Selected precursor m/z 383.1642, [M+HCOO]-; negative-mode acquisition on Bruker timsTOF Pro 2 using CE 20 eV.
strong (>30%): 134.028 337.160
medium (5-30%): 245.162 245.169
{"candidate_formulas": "C17H26N2O3S (-1.2 ppm), C17H23F5O (-2.7 ppm), C10H23FN8O2S (+3.3 ppm); 45 CHNOPSFCl formulas within 10 ppm", "formula": "C17H26N2O3S", "fragments": "337.160 C17H25N2O3S-, 134.028 C4H8NO2S-", "name": "N-[1-(4-tert-butylphenyl)ethyl]-1,1-dioxo-1lambda6-thiomorpholine-4-carboxamide", "smiles": "CC(NC(=O)N1CCS(=O)(=O)CC1)c1ccc(C(C)(C)C)cc1"}
